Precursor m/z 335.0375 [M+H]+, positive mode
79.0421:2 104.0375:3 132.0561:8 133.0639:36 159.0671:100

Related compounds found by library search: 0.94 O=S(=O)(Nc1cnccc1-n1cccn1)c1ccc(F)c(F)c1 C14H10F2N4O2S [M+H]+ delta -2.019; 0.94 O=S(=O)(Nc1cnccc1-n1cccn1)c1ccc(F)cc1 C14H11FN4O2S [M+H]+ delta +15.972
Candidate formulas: C11H9ClF6N2O (-1.6 ppm), C14H11ClN4O2S (+3.3 ppm), C19H11ClN2S (-8.8 ppm); 115 CHNOPSFCl formulas within 10 ppm
Anyone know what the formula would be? C14H11ClN4O2S
Fragment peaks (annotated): 159.0671 C8H7N4+
Groups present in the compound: sulfonamide; benzene ring; pyridine; pyrazole; aryl chloride
Give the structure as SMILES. O=S(=O)(Nc1cnccc1-n1cccn1)c1cccc(Cl)c1
Instrument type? Bruker timsTOF Pro 2
CE: 40 eV
CCS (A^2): 172.5
